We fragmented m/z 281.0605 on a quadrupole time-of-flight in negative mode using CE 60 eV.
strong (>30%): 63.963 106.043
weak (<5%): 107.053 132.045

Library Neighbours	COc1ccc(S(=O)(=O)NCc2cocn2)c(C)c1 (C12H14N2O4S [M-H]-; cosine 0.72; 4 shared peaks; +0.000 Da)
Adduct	[M-H]-
Formula	C12H14N2O4S
Precursor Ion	C12H13N2O4S-
Fragments	106.043 C7H6O-; 63.963 O2S-
Rdbe	7
Name	1-(3-methoxyphenyl)-N-(5-methyl-1,2-oxazol-3-yl)methanesulfonamide
Smiles	COc1cccc(CS(=O)(=O)Nc2cc(C)on2)c1
